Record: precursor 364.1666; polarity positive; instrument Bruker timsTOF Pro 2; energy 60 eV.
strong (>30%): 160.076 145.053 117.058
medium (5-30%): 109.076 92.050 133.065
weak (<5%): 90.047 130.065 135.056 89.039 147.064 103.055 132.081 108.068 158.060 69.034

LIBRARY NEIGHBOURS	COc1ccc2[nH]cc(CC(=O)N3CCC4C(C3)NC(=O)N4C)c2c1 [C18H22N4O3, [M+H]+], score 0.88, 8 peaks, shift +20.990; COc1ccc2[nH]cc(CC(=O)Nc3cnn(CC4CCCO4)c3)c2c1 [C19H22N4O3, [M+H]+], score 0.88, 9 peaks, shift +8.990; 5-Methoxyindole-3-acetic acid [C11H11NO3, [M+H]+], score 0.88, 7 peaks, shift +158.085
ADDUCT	[M+H]+
FORMULA	C21H21N3O3
DIAGNOSTIC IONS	130.065 = indolylmethyl (quinolinium)
SMILES	COc1ccc2[nH]cc(CC(=O)Nc3cccc(NC(=O)C4CC4)c3)c2c1
